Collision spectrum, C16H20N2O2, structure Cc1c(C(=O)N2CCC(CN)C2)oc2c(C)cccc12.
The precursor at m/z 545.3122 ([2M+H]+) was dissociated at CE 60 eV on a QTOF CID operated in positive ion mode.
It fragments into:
- >30%: 173.061
- 5-30%: 72.044	115.054	127.087	256.134
- <5%: 82.065	117.071	273.159
